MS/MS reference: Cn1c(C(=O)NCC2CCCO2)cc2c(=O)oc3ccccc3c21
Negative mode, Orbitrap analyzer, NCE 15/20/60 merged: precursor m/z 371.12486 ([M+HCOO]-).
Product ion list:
44.99764(100), 170.06027(4), 198.05508(10), 282.11349(4), 325.11944(22)
